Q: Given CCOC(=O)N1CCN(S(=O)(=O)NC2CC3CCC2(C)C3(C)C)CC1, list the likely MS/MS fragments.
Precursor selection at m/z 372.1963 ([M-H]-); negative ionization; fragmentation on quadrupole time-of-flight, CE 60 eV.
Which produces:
(63.962 100)
(81.044 2)
(111.057 15)
(229.036 4)
(300.171 8)
(300.177 7)
